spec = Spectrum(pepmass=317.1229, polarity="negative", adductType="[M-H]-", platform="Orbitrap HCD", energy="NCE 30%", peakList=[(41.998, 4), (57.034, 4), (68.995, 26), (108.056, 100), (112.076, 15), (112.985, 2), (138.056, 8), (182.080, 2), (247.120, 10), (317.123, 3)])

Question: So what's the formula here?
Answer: C13H17F3N4O2
Question: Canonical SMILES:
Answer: Cc1nccc(NC(=O)N2CCCC(O)(C(F)(F)F)CC2)n1
